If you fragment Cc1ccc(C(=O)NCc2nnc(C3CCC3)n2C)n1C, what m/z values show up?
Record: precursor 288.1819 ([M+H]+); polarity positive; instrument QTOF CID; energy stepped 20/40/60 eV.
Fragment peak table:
Strong	122.060 / 193.109
Medium	94.065 / 110.072 / 122.072 / 150.103 / 165.078 / 288.183
Weak	67.054 / 68.050
